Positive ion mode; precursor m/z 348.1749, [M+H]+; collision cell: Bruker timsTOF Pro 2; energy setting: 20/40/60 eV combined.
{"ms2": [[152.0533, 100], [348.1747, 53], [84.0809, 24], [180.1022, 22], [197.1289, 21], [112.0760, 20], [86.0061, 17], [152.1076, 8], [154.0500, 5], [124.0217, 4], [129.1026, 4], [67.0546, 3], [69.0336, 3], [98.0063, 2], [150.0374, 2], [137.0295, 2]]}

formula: C18H25N3O2S
fragments: 197.1289 C10H17N2O2+, 180.1022 C10H14NO2+, 152.0533 C8H10NS+, 112.0760 C6H10NO+, 84.0809 C5H10N+
diagnostic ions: 84.0809 = tetrahydropyridinium (piperidine type)
smiles: O=C(NC1(c2nccs2)CCCC1)C1CCCN(C(=O)C2CC2)C1
